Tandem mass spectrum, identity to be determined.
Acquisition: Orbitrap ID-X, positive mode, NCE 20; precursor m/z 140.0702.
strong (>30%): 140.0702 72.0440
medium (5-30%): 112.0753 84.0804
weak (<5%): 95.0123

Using [M+H-H2O]+, the arithmetic 140.0702 + 17.0033 gives 157.0735 Da for M.
The 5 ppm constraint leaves C7H11NO3 alone (-2.6 ppm, RDBE 3).
Fragment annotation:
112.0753 C6H10NO+, loss of carbon monoxide (CO)
95.0123 C5H3O2+, loss of dimethylamine or ethylamine (C2H7N)
84.0804 C5H10N+, loss of C2O2
72.0440 C3H6NO+, loss of C4H4O
Annotation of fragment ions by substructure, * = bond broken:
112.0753 *C1CC1C(=O)N(C)C
95.0123 *C(=O)C1CC1C(*)=O
72.0440 *C(=O)N(C)C
Structure: CN(C)C(=O)C1CC1C(=O)O (C7H11NO3).
